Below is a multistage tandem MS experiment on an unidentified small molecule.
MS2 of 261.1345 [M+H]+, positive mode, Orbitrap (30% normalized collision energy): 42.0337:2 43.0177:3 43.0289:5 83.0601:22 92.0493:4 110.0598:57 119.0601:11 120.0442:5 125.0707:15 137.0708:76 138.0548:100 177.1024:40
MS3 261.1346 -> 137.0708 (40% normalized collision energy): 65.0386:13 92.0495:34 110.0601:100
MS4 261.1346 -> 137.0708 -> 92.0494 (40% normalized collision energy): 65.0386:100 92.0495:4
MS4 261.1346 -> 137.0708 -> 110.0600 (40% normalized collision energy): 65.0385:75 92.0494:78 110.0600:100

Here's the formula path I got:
C13H17N4O2+ -(C6H8N2O)-> C7H9N2O+ -(CH3NO)-> C6H6N+
C13H17N4O2+ -(C6H8N2O)-> C7H9N2O+ -(CHN)-> C6H8NO+
1. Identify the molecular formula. C13H16N4O2
2. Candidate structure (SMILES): c1ccc(C)nc1C(=O)NC(C)(C)c1noc(C)n1
